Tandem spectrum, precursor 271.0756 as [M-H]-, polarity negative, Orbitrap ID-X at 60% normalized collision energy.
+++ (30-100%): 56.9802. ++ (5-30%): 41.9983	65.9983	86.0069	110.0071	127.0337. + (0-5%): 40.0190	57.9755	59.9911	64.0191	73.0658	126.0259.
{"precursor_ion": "C11H15N2O4S-", "formula": "C11H16N2O4S", "rdbe": "5", "smiles": "CC(C)(C)OC(=O)NCCc1nc(C(=O)O)cs1"}
